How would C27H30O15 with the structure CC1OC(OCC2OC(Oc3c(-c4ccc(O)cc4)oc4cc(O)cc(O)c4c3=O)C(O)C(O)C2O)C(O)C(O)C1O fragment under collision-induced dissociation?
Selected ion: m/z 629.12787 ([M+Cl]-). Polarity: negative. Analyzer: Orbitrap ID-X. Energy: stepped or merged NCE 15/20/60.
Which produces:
151.00288 [3]
227.03462 [16]
229.05035 [4]
255.02968 [41] [C14H7O5-]
256.03720 [5] [C14H8O5-]
257.04501 [4] [C14H9O5-]
284.03244 [100] [C15H8O6-]
285.04022 [27] [C15H9O6-]
593.15256 [15] [C27H29O15-]
